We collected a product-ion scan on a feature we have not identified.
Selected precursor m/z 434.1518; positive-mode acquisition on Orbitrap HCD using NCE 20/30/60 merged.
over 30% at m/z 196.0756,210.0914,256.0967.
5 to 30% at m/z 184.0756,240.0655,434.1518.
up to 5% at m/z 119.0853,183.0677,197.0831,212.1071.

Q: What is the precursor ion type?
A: [M+H]+
Q: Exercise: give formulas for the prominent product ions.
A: 256.0967 C15H14NO3+; 240.0655 C14H10NO3+; 212.1071 C14H14NO+; 210.0914 C14H12NO+; 196.0756 C13H10NO+; 184.0756 C12H10NO+; 183.0677 C12H9NO+
Q: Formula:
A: C26H24ClNO3
Q: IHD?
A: 15
Q: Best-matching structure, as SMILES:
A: CC(Oc1ccc2ncc(C=CC(=O)O)c(C3CC3)c2c1)c1c(Cl)cccc1C1CC1
